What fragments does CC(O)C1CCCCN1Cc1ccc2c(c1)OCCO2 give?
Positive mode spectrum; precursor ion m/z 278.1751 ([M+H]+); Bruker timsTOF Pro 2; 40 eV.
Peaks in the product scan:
149.0606 / 100 (C9H9O2+); 123.0450 / 9 (C7H7O2+); 121.0654 / 7 (C8H9O+); 77.0391 / 5 (C6H5+); 105.0345 / 3 (C7H5O+); 93.0706 / 3 (C7H9+); 91.0549 / 3 (C7H7+); 131.0498 / 2 (C9H7O+)
Collision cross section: 165.1
